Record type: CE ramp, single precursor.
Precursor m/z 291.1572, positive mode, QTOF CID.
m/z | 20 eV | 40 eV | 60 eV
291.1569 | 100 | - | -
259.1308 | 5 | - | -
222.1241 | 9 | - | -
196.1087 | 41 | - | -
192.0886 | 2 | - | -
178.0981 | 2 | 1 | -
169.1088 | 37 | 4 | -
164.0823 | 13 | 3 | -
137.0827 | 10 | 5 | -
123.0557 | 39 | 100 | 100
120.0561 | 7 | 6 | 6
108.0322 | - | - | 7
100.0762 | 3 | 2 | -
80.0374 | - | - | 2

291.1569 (C13H19N6O2+) dominates at low energy and 123.0557 (C6H7N2O+) at high energy.
Precursor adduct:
[M+H]+
Fragment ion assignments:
196.1087 C9H14N3O2+; 169.1088 C7H13N4O+; 164.0823 C8H10N3O+; 137.0827 C6H9N4+; 123.0557 C6H7N2O+
What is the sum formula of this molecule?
C13H18N6O2
Propose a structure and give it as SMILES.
C1(c2ncn[nH]2)CC(OC)CN1C(=O)c1cc(CC)n[nH]1
